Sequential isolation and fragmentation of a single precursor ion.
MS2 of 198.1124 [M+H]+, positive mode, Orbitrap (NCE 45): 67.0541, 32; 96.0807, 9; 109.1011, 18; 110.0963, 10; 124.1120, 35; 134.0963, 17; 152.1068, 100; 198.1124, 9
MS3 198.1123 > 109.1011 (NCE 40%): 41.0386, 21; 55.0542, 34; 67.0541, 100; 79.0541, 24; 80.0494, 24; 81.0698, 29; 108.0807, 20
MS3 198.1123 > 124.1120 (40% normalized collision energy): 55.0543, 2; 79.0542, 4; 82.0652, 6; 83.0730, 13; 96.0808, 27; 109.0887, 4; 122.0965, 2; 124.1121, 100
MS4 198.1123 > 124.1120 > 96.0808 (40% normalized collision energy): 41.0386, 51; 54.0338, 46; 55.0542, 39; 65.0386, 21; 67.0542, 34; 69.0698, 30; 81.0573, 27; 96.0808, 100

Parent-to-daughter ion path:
C10H16NO3+ -(C2H3NO3)-> C8H13+
C10H16NO3+ -(C2H2O3)-> C8H14N+ -(C2H4)-> C6H10N+
FORMULA	C10H15NO3
SMILES	O=C1CCCCC2(C(=O)O)CCCN12
